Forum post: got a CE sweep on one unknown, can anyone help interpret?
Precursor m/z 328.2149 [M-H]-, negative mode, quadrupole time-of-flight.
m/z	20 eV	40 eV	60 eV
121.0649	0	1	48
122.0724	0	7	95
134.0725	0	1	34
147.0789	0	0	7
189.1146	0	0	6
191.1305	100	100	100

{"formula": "C18H27N5O", "smiles": "N(CC1CC=CCC1)C(=O)N1CCCC(c2n[nH]c(C3CC3)n2)C1"}
